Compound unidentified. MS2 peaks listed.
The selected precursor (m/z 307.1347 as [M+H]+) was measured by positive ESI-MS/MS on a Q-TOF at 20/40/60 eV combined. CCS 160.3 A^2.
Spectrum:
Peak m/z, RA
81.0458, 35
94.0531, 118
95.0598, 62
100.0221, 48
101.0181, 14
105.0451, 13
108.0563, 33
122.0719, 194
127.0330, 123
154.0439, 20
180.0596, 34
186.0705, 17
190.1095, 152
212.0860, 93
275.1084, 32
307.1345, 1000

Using [M+H]+, the arithmetic 307.1347 - 1.0073 gives 306.1274 Da for M.
Mass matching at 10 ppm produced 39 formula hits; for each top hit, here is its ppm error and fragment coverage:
C10H19FN6O2S 0.0 ppm, 78%
C11H23N4O2PS -1.7 ppm, 74%
C13H18N6OS +3.7 ppm, 89%
Most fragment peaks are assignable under C13H18N6OS, so it is kept (+3.7 ppm, RDBE 8).
Annotated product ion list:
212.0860 C9H14N3OS+, loss of C4H5N3
180.0596 C8H10N3S+, loss of C5H9N3O
127.0330 C5H7N2S+, loss of C8H12N4O
122.0719 C6H8N3+, loss of C7H11N3OS
81.0458 C4H5N2+, loss of C9H14N4OS
Substructure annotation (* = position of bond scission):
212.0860 *CCN(CC*)c1nc(CCOC)ns1
81.0458 *c1ccnnc1
In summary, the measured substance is COCCc1nsc(N2CCN(c3ccnnc3)CC2)n1, of composition C13H18N6OS.
